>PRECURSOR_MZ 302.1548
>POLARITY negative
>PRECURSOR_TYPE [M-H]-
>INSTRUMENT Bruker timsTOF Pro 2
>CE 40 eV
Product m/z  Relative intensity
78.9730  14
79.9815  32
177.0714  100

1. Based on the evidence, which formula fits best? C13H25N3O3S
2. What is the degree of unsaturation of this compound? 3
3. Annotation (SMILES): CC1CCC(NC(=O)N2CCC(CS(N)(=O)=O)CC2)C1
